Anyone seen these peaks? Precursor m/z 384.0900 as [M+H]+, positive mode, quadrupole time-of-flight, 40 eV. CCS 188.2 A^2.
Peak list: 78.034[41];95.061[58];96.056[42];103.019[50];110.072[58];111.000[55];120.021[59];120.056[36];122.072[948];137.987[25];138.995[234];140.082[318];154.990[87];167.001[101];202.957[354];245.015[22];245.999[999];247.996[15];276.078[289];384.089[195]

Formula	C15H18ClN5O3S
Groups	amide, sulfonamide, benzene ring, aryl chloride
Smiles	CN(C)S(=O)(=O)c1cc(C(=O)NC2CCc3ncnn3C2)ccc1Cl
